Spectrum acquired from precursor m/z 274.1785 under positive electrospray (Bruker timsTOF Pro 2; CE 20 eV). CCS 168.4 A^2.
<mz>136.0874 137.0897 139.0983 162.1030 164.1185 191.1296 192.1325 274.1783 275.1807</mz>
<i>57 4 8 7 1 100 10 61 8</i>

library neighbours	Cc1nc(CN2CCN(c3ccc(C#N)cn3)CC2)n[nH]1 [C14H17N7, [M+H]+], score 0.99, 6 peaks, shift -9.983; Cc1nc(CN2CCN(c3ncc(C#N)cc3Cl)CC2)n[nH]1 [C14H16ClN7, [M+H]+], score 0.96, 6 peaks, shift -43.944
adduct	[M+H]+
neutral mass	273.1702
candidate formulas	C10H20FN7O (-0.4 ppm), C15H22F3N (+2.9 ppm), C13H19N7 (+3.8 ppm), C7H21F2N7O2 (-4.6 ppm), C10H23N7S (-8.6 ppm); 9 CHNOPSFCl formulas within 10 ppm
formula	C13H19N7
fragments	191.1296 C10H15N4+; 162.1030 C9H12N3+; 139.0983 C6H11N4+; 136.0874 C7H10N3+
smiles	Cc1cnc(N2CCN(Cc3n[nH]c(C)n3)CC2)nc1
